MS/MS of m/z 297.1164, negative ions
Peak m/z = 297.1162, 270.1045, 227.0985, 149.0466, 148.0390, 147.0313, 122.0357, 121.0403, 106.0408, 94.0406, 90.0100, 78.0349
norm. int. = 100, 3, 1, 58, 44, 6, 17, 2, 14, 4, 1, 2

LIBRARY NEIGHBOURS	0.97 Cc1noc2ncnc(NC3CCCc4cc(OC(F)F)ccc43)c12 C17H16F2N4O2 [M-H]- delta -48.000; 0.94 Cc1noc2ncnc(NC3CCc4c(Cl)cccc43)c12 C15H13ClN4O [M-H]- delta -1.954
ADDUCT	[M-H]-
CANDIDATE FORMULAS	C16H15FN4O (+2.3 ppm), C8H22N6O2S2 (-3.0 ppm), C15H20ClFN2O (-3.8 ppm), C11H24ClN2O3P (+7.9 ppm), C11H22O9 (-9.1 ppm); 33 CHNOPSFCl formulas within 10 ppm
FORMULA	C16H15FN4O
SMILES	C1CCc2cc(F)ccc2C1Nc1ncnc2onc(C)c12
NAME	N-(6-fluoro-1,2,3,4-tetrahydronaphthalen-1-yl)-3-methyl-[1,2]oxazolo[5,4-d]pyrimidin-4-amine
INSTRUMENT	Bruker timsTOF Pro 2
COLLISION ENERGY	stepped 20/40/60 eV
CCS	169.2
